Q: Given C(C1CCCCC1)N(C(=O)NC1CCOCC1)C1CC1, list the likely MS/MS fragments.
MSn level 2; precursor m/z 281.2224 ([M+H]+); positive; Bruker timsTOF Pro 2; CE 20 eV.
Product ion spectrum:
<peaks>
[97.101, 148] (C7H13+)
[154.159, 1000] (C10H20N+)
[180.139, 121] (C11H18NO+)
[281.223, 58] (C16H29N2O2+)
</peaks>
